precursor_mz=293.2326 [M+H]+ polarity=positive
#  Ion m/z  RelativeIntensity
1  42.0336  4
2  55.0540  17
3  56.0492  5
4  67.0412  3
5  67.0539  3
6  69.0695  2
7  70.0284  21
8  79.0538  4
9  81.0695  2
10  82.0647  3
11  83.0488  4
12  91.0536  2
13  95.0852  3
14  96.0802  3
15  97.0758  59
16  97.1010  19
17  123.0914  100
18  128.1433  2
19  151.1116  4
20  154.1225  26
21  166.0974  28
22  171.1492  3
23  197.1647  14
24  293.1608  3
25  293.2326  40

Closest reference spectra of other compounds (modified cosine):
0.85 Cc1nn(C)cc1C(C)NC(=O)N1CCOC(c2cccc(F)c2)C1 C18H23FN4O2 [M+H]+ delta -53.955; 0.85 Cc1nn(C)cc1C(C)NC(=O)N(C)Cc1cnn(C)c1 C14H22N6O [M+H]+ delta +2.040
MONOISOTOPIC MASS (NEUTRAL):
292.2263
Proposed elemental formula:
C16H28N4O
Fragmentation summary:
166.0974 C8H12N3O+; 154.1225 C9H16NO+; 123.0914 C7H11N2+; 97.0758 C5H9N2+; 70.0284 C3H4NO+
Give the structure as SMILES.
Cc1c(C(C)NC(=O)N(C)CC2CCCCC2)cnn1C
Instrument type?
Orbitrap ID-X
Which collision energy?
merged NCE 20/30/60
